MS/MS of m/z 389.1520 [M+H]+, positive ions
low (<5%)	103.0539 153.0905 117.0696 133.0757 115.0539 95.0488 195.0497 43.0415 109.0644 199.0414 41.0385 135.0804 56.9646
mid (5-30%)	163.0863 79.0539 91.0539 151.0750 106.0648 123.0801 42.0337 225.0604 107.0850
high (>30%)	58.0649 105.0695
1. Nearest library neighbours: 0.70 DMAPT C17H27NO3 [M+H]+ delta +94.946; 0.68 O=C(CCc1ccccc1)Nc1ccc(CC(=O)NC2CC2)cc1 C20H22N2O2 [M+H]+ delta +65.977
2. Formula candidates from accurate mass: C15H24F4N2O3S (+0.9 ppm), C19H26ClFO5 (-1.4 ppm), C20H24N2O4S (-2.5 ppm), C16H17F5N6 (+3.2 ppm); 67 CHNOPSFCl formulas within 5 ppm
3. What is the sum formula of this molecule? C20H24N2O4S
4. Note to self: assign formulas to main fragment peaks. 163.0863 C9H11N2O+; 105.0695 C8H9+; 58.0649 C3H8N+
5. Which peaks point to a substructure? 91.0539 = benzyl/tropylium
6. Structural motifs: amide, methoxy, aniline nitrogen, sulfonamide, benzene ring
7. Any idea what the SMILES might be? C1CC1NC(=O)Cc1ccc(NS(=O)(=O)c2cc(C)c(OC)c(C)c2)cc1
8. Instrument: Orbitrap ID-X
9. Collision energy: NCE 60
